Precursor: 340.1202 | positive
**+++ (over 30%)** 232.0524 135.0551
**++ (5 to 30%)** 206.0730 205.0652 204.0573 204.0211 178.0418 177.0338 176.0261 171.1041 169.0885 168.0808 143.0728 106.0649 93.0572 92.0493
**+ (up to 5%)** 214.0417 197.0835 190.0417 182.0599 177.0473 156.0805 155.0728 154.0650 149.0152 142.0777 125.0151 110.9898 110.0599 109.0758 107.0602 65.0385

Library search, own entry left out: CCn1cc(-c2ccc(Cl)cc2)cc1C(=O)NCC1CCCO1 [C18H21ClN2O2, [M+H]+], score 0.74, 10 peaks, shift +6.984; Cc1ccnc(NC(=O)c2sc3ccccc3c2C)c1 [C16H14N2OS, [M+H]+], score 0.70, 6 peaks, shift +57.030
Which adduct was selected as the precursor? [M+H]+
Neutral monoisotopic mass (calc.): 339.1138
Predicted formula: C19H18ClN3O
double_bond_equivalents: 12
Substance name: 4-(4-CHLOROPHENYL)-1-ETHYL-N-[(PYRIDIN-3-YL)METHYL]-1H-PYRROLE-2-CARBOXAMIDE
Structure, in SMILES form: CCn1cc(-c2ccc(Cl)cc2)cc1C(=O)NCc1cccnc1
MS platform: Orbitrap ID-X
Energy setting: NCE 60%
